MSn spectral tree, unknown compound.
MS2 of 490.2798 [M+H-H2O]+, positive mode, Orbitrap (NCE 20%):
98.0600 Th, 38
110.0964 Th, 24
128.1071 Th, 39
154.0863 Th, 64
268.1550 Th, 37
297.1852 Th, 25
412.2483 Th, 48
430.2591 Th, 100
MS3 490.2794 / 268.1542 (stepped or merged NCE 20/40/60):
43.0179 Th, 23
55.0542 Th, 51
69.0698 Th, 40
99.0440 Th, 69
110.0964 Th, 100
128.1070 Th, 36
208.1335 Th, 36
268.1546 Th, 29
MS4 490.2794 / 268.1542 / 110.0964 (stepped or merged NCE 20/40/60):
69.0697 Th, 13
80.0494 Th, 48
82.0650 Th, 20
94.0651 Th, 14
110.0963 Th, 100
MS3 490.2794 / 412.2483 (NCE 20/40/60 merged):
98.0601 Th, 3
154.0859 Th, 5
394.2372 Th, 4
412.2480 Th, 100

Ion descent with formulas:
C27H40NO7+, minus C13H18O3 gives C14H22NO4+, minus C7H10O4 gives C7H12N+
C27H40NO7+, minus C2H6O3 gives C25H34NO4+
formula	C27H41NO8
class	Lipids and lipid-like molecules / Fatty Acyls
smiles	CC(=O)OC(C)C=CC(=O)NC1CC(C)C(CC=C(C)C=CC2OC(C)(O)CC3(CO3)C2O)OC1C
reported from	Burkholderia thailandensis
